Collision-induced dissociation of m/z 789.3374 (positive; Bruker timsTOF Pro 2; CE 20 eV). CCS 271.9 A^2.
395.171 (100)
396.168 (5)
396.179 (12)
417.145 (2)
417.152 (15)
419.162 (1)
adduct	[2M+H]+
formula	C21H22N4O4
fragments	395.171 C21H23N4O4+
